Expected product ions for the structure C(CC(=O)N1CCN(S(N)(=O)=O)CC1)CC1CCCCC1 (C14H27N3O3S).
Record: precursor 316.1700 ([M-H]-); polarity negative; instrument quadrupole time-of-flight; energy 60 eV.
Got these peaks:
idx,M/Z,relative abundance [%],assignment
1,61.971,3,NOS-
2,63.963,9,O2S-
3,77.966,100,NO2S-
4,78.974,63,HNO2S-
5,79.982,18,H2NO2S-
6,94.993,16,H3N2O2S-
7,164.049,18,C4H10N3O2S-
